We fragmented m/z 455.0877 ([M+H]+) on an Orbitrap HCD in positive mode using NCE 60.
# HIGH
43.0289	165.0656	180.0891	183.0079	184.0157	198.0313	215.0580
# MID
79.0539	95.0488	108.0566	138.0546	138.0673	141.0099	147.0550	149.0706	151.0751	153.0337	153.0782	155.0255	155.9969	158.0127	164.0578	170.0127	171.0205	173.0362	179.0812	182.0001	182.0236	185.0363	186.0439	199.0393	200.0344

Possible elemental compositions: C31H12F2O2 (-0.2 ppm), C21H19ClN6S2 (+0.7 ppm), C19H20Cl2N4O5 (-1.4 ppm), C16H24FN2O6PS2 (+1.5 ppm); 200 CHNOPSFCl formulas within 5 ppm
What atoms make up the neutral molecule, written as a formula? C19H20Cl2N4O5
Fragment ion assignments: 215.0580 C9H12ClN2O2+, 184.0157 C8H7ClNO2+, 43.0289 CH3N2+
2D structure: COc1cc(C=NNC(=O)NN=Cc2cc(Cl)c(OC)c(OC)c2)cc(Cl)c1OC
